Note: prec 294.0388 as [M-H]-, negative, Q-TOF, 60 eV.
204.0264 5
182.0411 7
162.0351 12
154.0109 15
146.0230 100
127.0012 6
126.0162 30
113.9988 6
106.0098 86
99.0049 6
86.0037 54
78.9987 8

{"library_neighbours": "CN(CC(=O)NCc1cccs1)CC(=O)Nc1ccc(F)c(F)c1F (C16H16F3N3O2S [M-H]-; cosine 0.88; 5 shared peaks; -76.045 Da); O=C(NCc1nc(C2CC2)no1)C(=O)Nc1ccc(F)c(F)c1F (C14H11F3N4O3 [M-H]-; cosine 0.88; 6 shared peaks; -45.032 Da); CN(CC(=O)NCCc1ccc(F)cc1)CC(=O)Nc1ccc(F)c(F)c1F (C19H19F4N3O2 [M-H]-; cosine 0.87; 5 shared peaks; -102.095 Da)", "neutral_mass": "295.0456", "formula": "C14H8F3NO3", "rdbe": "10", "smiles": "O=C(O)c1cccc(C(=O)Nc2cc(F)c(F)cc2F)c1"}
